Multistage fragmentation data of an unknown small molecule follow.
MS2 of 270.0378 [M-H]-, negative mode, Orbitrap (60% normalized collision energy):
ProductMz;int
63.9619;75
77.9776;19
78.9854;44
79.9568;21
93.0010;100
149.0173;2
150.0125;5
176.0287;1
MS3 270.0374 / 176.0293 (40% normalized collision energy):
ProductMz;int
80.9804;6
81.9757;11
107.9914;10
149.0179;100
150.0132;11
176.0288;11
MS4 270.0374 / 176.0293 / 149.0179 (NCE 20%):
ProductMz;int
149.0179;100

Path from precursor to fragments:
C10H12N3O2S2-, minus C2H6O2S gives C8H6N3S-, minus CHN gives C7H5N2S-
Question: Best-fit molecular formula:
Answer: C10H13N3O2S2
Question: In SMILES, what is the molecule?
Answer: CC(CS(C)(=O)=O)Nc1ncnc2ccsc12
